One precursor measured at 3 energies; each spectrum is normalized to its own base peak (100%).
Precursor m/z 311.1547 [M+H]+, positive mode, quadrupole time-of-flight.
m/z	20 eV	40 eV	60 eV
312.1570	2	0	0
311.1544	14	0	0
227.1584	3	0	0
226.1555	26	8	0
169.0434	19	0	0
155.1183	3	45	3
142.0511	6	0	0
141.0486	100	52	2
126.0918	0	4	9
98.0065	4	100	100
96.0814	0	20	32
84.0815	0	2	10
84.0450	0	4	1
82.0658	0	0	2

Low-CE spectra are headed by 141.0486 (C6H9N2S+); high-CE spectra are headed by 98.0065 (C4H4NS+).
Major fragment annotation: 226.1555 C11H20N3O2+; 169.0434 C7H9N2OS+; 155.1183 C8H15N2O+; 141.0486 C6H9N2S+; 98.0065 C4H4NS+; 96.0814 C6H10N+; 84.0815 C5H10N+
From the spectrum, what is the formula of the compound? C14H22N4O2S
Which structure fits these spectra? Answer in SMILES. CC(=O)NC1CCCN(C(=O)CN(C)Cc2nccs2)C1
